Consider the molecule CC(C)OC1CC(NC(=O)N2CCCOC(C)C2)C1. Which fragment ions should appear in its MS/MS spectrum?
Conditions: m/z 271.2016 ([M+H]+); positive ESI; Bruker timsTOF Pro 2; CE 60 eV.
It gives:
[
68.0504 ; intensité 7
70.0658 ; intensité 49
72.0814 ; intensité 100
79.0544 ; intensité 11
80.0499 ; intensité 8
81.0582 ; intensité 7
84.0451 ; intensité 38
86.0604 ; intensité 13
88.0760 ; intensité 6
98.0972 ; intensité 84
114.0906 ; intensité 6
116.1072 ; intensité 49
]
Collision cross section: 165.4
